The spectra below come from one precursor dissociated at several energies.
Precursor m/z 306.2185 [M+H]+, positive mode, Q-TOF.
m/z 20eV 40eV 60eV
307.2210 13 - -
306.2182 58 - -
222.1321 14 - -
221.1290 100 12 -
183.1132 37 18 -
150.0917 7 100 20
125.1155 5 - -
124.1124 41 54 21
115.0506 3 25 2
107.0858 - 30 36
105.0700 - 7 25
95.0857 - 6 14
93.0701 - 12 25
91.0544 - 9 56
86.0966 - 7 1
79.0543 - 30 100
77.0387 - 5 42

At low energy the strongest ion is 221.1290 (C12H17N2O2+), but at high energy 79.0543 (C6H7+) outgrows it.
- Candidate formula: C17H27N3O2
- Enter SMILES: C1C=CCC2CN(C(=O)NCCC(=O)NC3CCCC3)CC12
- Substance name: 3-[(2,3,3a,4,7,7a-hexahydro-1H-isoindole-2-carbonyl)amino]-N-cyclopentylpropanamide
